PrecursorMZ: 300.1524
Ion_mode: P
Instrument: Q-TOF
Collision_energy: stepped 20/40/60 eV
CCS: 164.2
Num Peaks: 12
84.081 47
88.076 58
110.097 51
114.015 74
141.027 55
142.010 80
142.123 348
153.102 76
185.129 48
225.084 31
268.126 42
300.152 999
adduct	[M+H]+
formula	C14H19F2N3O2
smiles	COCCN1CCC(NC(=O)c2ncc(F)cc2F)CC1
